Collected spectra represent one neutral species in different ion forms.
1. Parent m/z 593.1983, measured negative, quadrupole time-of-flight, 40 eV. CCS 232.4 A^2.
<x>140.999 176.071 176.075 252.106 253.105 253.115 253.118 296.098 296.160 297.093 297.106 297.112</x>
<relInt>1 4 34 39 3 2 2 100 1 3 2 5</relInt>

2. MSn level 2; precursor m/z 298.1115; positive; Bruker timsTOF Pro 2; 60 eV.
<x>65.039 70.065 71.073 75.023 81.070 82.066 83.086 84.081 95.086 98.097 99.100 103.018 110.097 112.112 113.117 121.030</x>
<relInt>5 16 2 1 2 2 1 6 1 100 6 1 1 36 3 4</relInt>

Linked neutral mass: 297.1028 from 593.1983 as [2M-H]-; 297.1042 from 298.1115 as [M+H]+
Question: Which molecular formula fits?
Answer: C14H19NO4S
Question: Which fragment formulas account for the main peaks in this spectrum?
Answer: from the [2M-H]- precursor, 296.098 C14H18NO4S-; 252.106 C13H18NO2S-; 176.075 C7H14NO2S-
Question: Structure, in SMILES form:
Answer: CC1CC(C)CN(S(=O)(=O)c2cccc(C(=O)O)c2)C1
